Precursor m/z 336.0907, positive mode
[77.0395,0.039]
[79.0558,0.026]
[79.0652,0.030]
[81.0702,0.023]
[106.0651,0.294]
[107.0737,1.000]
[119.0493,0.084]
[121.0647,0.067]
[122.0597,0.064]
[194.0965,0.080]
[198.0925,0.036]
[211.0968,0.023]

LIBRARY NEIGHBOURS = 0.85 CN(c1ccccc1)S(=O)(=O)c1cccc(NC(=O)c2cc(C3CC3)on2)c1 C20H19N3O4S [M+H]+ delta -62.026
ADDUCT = [M+H]+
NEUTRAL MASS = 335.0827
FORMULA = C16H17NO5S
FRAGMENTS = 119.0493 C8H7O+; 107.0737 C7H9N+; 106.0651 C7H8N+
DIAGNOSTIC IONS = 121.0647 = methoxybenzyl; 77.0395 = phenyl
SMILES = O=S(=O)(Nc1cccc(C)c1)c1cc(CC(=O)O)ccc1OC
INSTRUMENT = Bruker timsTOF Pro 2
COLLISION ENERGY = 40 eV
CCS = 177.5
